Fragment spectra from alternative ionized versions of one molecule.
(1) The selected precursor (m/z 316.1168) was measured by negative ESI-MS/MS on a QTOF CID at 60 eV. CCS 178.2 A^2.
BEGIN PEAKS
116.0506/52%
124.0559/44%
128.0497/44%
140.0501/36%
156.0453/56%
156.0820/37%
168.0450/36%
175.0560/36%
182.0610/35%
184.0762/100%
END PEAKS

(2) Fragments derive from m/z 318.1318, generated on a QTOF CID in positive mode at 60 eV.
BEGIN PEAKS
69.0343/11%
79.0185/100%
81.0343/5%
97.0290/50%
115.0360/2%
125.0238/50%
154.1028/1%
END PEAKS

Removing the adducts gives 317.1241 from 316.1168 as [M-H]-; 317.1245 from 318.1318 as [M+H]+.
Formula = C15H18F3NO3
Fragments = from the [M+H]+ precursor, 125.0238 C6H5O3+, 69.0343 C4H5O+
Smiles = O=C(O)c1ccc(CN2CCC(C(F)(F)F)C3(CCC3)C2)o1
Name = 5-{[9-(trifluoromethyl)-6-azaspiro[3.5]nonan-6-yl]methyl}furan-2-carboxylic acid
